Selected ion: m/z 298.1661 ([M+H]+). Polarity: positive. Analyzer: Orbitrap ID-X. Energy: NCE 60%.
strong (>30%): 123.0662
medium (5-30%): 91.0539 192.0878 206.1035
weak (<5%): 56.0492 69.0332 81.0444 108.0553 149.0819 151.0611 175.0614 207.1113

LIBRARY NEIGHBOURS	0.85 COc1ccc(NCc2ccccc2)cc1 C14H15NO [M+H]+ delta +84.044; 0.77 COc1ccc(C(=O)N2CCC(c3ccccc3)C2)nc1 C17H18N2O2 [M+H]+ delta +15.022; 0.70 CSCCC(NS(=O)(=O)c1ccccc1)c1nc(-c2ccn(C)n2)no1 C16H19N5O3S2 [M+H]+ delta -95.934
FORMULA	C16H19N5O
FRAGMENTS	206.1035 C9H12N5O+, 192.0878 C8H10N5O+, 123.0662 C5H7N4+
SMILES	Cn1ncc(-c2noc(C(C)(C)Cc3ccccc3)n2)c1N
